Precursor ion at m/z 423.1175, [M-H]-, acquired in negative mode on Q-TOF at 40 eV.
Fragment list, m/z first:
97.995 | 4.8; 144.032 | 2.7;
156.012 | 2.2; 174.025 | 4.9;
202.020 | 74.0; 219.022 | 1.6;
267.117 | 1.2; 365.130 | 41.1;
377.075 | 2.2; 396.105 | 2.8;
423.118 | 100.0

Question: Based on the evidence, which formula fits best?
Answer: C18H24N4O4S2
Question: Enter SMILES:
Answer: C1CN(S(=O)(=O)c2ccc(C(=O)Nc3nccs3)cc2)CCN1C(CC)CO
Question: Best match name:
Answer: 4-{[4-(1-hydroxybutan-2-yl)piperazin-1-yl]sulfonyl}-N-(1,3-thiazol-2-yl)benzamide
